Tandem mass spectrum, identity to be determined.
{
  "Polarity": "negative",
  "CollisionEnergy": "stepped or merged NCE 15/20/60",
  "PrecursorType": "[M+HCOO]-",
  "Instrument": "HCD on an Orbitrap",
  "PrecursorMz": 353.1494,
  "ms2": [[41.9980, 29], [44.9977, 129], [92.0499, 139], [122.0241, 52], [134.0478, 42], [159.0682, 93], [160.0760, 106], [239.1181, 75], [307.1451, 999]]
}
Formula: C19H20N2O2
Smiles: CC(NC(=O)c1ccc(NC(=O)C2CC2)cc1)c1ccccc1
